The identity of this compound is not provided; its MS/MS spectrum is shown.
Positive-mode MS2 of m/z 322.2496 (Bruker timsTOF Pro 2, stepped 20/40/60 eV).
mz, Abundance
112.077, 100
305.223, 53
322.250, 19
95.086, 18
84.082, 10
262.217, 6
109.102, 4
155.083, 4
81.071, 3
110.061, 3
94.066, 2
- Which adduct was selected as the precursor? [M+H]+
- Best-fit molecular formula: C18H31N3O2
- Name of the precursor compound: N4-{spiro[5.5]undecan-3-yl}piperidine-1,4-dicarboxamide
- Canonical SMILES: NC(=O)N1CCC(C(=O)NC2CCC3(CCCCC3)CC2)CC1
